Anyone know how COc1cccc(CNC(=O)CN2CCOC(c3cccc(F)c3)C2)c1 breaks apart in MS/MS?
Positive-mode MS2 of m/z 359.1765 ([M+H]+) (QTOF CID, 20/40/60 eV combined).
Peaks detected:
HIGH (30-100%)	194.098 [C11H13FNO+],359.177 [C20H24FN2O3+],121.066
MID (5-30%)	164.088 [C10H11FN+],221.129,109.046 [C7H6F+],91.056,148.057 [C9H7FN+],150.080,135.055 [C7H7N2O+],149.065 [C9H8FN+],123.061 [C8H8F+],103.055
LOW (0-5%)	136.057 [C8H7FN+],133.046 [C9H6F+],77.040
